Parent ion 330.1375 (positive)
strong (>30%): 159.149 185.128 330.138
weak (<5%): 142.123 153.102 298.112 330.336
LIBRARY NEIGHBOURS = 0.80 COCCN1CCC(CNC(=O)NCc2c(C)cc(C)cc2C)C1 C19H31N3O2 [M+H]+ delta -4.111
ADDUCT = [M+H]+
CANDIDATE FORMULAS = C14H21FN3O3P (-0.7 ppm), C15H21ClFN3O2 (-1.2 ppm), C12H24FNO6S (-1.9 ppm), C10H18F3N5O4 (-2.6 ppm), C16H16FN5O2 (+4.3 ppm); 22 CHNOPSFCl formulas within 5 ppm
FORMULA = C15H21ClFN3O2
FRAGMENTS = 185.128 C9H17N2O2+, 159.149 C8H19N2O+, 153.102 C8H13N2O+
GROUPS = methoxy, tertiary amine, urea, benzene ring, pyrrolidine, aryl fluoride, aryl chloride
SMILES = COCCN1CCC(CNC(=O)Nc2ccc(F)c(Cl)c2)C1
INSTRUMENT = Orbitrap ID-X
COLLISION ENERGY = NCE 20
